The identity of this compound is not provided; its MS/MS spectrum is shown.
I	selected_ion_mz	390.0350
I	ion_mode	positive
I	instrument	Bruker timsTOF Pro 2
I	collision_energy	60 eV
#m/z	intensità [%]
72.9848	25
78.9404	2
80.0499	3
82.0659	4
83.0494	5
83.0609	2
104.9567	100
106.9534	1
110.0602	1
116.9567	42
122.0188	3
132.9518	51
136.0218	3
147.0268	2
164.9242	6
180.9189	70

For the [M+H]+ case the neutral comes to 390.0350 - 1.0073 = 389.0277 Da.
Mass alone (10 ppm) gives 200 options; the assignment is C14H16ClN3O4S2, error +1.7 ppm, RDBE 8.
Going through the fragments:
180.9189 C4H2ClO2S2+, loss of C10H15N3O2
164.9242 C4H2ClOS2+, loss of C10H15N3O3
116.9567 C4H2ClS+, loss of C10H15N3O4S
83.0494 C5H7O+, loss of C9H10ClN3O3S2
82.0659 C5H8N+, loss of C9H9ClN2O4S2
80.0499 C5H6N+, loss of C9H11ClN2O4S2
Give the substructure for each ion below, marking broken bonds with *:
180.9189 *S(=O)(=O)c1ccc(Cl)s1
116.9567 *c1ccc(Cl)s1
83.0494 *CC1CCC(*)O1
With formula C14H16ClN3O4S2, the structure that explains the spectrum is O=S(=O)(NCC1CCC(c2nc(C3CC3)no2)O1)c1ccc(Cl)s1.
